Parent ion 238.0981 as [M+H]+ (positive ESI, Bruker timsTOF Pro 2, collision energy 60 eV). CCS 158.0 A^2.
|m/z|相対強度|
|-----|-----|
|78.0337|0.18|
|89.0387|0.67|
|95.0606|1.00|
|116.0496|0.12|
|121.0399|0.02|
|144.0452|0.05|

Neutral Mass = 237.0902
Precursor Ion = C14H12N3O+
Fragments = 144.0452 C9H6NO+; 116.0496 C8H6N+; 95.0606 C5H7N2+; 78.0337 C5H4N+
Formula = C14H11N3O
Rdbe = 11
Groups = amide, benzene ring, pyridine, indole
Smiles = O=C(Nc1ccncc1)c1cc2ccccc2[nH]1
